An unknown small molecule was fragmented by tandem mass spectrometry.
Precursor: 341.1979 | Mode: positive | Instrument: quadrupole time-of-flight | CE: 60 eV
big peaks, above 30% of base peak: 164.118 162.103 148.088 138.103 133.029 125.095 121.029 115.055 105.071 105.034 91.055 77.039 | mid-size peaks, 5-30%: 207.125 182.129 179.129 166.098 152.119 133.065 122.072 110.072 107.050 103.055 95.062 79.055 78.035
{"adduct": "[M+H]+", "formula": "C19H24N4O2", "smiles": "CC(C)c1nnc2n1CC(NC(=O)c1ccccc1OC1CC1)CC2", "name": "2-cyclopropoxy-N-[3-(propan-2-yl)-5H,6H,7H,8H-[1,2,4]triazolo[4,3-a]pyridin-6-yl]benzamide"}
